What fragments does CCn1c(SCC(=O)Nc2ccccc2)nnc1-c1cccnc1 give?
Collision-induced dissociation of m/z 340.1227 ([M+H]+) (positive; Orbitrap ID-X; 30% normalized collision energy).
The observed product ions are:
intense [above 30% of base peak]: 247.065 [C11H11N4OS+]
moderate [5-30%]: 132.056 160.051 340.123 [C17H18N5OS+]
faint [below 5%]: 191.039 [C8H7N4S+] 219.034 [C9H7N4OS+] 219.070 [C10H11N4S+] 322.112 [C17H16N5S+]
